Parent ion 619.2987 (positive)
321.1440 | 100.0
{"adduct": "[2M+Na]+", "neutral_mass": "298.1542", "formula": "C15H18N6O", "fragments": "321.1440 C15H18N6NaO+", "instrument": "Bruker timsTOF Pro 2", "collision_energy": "stepped 20/40/60 eV", "ccs": "246.3"}
